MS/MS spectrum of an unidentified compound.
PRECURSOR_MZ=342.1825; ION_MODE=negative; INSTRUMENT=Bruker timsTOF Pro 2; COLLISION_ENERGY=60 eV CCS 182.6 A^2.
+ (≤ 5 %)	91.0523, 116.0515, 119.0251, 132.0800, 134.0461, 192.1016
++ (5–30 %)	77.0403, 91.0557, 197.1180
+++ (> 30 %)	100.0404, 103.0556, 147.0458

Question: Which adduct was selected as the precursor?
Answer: [M-H]-
Question: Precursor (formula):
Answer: C19H24N3O3-
Question: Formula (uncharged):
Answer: C19H25N3O3
Question: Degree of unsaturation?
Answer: 9
Question: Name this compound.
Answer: 2-[N-ethyl-2-(1,3,5-trimethyl-1H-pyrazol-4-yl)acetamido]-3-phenylpropanoic acid
Question: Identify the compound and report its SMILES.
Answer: CCN(C(=O)Cc1c(C)nn(C)c1C)C(Cc1ccccc1)C(=O)O
